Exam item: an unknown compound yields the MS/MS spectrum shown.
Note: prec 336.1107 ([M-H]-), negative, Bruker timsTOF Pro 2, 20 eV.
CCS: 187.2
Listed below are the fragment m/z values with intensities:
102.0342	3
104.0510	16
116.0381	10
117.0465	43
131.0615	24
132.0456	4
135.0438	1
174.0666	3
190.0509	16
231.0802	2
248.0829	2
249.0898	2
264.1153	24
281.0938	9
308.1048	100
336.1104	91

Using [M-H]-, the arithmetic 336.1107 + 1.0073 gives 337.1180 Da for M.
The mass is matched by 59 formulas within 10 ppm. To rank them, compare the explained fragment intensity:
C14H16FN5O4 -1.9 ppm, 100%
C12H15F4N5O2 +5.3 ppm, 100%
C17H15N5O3 +1.4 ppm, 99%
C11H16N9O2P +4.5 ppm, 99%
Tied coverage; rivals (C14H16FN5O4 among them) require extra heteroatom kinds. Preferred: C17H15N5O3, +1.4 ppm, RDBE 13.
Consistent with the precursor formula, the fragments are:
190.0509 C10H8NO3-, loss of C7H6N4
132.0456 C8H6NO-, loss of C9H8N4O2
104.0510 C7H6N-, loss of C10H8N4O3
Each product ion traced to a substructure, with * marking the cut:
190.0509 *C(=O)NCc1ccc(C(=O)OC)cc1
104.0510 *NCc1ccc(*)cc1
Structure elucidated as COC(=O)c1ccc(CNC(=O)c2cccc(-n3cnnn3)c2)cc1; its formula is C17H15N5O3.
